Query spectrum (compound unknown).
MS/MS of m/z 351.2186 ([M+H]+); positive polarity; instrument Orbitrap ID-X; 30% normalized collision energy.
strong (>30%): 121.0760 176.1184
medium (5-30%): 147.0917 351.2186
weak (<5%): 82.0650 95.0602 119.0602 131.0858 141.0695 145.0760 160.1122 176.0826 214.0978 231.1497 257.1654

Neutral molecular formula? C21H26N4O
Structural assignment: O=C(CN1CCN(c2ccccn2)CC1)N1CC(Cc2ccccc2)C1
